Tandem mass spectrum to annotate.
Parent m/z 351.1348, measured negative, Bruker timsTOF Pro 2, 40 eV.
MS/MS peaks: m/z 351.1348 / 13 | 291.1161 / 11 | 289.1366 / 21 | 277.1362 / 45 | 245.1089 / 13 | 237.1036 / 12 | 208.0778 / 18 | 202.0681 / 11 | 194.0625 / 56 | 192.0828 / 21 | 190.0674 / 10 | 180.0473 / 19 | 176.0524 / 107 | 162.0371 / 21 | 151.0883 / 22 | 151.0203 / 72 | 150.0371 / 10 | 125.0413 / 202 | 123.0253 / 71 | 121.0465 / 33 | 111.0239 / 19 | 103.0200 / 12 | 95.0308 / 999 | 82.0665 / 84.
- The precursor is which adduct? [M-H]-
- Molecular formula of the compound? C17H21FN2O5
- What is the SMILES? N1(C(=O)c2cc(F)ccc2OC)CCN(C2(C(=O)O)CCOC2)CC1
